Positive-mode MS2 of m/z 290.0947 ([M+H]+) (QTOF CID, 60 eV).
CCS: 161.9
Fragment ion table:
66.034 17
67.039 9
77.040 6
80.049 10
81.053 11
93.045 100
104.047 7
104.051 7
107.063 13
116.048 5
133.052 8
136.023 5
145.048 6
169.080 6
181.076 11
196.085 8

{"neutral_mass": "289.0885", "precursor_ion": "C14H16N3O2S+", "fragments": "196.085 C12H10N3+, 133.052 C8H7NO+, 104.051 C7H6N+, 93.045 C5H5N2+, 77.040 C6H5+", "diagnostic_ions": "77.040 = phenyl", "formula": "C14H15N3O2S", "rdbe": "9", "groups": "amide, benzene ring", "smiles": "Cc1cnc(C(=O)Nc2ccccc2CS(C)=O)cn1"}
